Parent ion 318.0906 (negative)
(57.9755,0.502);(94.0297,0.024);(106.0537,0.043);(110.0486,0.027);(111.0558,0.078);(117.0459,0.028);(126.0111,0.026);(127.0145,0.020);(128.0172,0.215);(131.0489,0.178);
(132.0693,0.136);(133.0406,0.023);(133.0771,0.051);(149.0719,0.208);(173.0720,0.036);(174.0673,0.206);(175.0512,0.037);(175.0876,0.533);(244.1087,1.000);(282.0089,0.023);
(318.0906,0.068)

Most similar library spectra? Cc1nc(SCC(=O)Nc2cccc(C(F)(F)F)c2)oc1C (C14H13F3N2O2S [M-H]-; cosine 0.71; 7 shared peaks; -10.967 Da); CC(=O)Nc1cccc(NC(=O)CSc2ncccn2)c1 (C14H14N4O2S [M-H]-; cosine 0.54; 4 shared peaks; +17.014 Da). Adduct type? [M-H]-. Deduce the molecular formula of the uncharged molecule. C15H17N3O3S. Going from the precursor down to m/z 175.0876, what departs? C5H5NO2S. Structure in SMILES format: CC(=O)Nc1ccc(NC(=O)CSc2nc(C)c(C)o2)cc1. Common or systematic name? N-[4-(acetylamino)phenyl]-2-[(4,5-dimethyl-1,3-oxazol-2-yl)sulfanyl]acetamide. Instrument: Orbitrap ID-X, MSn scans merged into one pseudo-MS2. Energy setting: stepped or merged NCE 20/30/40/60.
